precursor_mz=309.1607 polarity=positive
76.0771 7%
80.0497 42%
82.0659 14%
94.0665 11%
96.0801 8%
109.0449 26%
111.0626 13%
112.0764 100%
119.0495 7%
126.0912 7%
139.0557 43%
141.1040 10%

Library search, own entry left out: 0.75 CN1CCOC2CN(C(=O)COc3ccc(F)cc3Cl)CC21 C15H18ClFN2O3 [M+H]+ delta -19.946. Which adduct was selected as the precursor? [M+H]+. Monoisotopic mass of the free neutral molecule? 308.1536. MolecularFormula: C16H21FN2O3. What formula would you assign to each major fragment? 139.0557 C8H8FO+; 112.0764 C6H10NO+; 80.0497 C5H6N+. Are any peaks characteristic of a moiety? 109.0449 = fluorobenzyl. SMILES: Cc1ccc(F)c(OCC(=O)N2CC3OCCN(C)C3C2)c1. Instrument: Bruker timsTOF Pro 2. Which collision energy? 40 eV. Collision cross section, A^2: 167.9.
